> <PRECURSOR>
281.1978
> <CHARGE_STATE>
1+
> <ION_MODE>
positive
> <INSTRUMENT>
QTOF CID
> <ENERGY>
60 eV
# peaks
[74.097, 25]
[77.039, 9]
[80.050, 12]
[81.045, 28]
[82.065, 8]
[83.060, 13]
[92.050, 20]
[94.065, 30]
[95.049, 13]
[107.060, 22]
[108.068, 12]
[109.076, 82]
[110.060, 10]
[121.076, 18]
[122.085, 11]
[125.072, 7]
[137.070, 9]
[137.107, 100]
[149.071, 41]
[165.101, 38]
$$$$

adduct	[M+H]+
neutral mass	280.1899
formula	C14H24N4O2
fragments	165.101 C9H13N2O+, 149.071 C8H9N2O+, 137.107 C8H13N2+, 121.076 C7H9N2+, 109.076 C6H9N2+, 107.060 C6H7N2+, 81.045 C4H5N2+, 74.097 C4H12N+
groups	urea
smiles	CCc1n[nH]c(=O)c(CNC(=O)N(CC)CC)c1CC
